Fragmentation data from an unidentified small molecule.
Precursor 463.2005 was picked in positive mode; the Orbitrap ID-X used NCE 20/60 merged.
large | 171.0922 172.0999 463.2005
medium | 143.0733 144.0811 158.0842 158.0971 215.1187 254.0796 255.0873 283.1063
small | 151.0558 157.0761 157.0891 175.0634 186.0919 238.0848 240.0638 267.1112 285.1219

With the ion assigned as [M+H]+, the free molecule has mass 463.2005 - 1.0073 = 462.1932.
5 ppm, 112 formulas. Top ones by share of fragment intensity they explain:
C24H27N6O2P -0.2 ppm, 100%
C25H26F4N2O2 +0.4 ppm, 100%
C25H27ClN6O -0.6 ppm, 100%
C25H26F4N2O2 or C24H27N6O2P? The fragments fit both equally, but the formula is C25H26F4N2O2 (+0.4 ppm, RDBE 12).
Reading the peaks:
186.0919 C12H12NO+, loss of C13H15F4NO
172.0999 C11H12N2+, loss of C14H15F4O2
171.0922 C11H11N2+, loss of C14H16F4O2
158.0842 C10H10N2+, loss of C15H17F4O2
144.0811 C10H10N+, loss of C15H17F4NO2
143.0733 C10H9N+, loss of C15H18F4NO2
Suggested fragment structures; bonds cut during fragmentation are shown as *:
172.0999 *CNc1cccc2nc(C)ccc12
171.0922 *CNc1cccc2nc(C)ccc12
158.0842 *Nc1cccc2nc(C)ccc12
144.0811 *c1cccc2nc(C)ccc12
These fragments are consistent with Mapracorat, C25H26F4N2O2 (Cc1ccc2c(NCC(O)(CC(C)(C)c3cc(F)cc4c3OCC4)C(F)(F)F)cccc2n1).
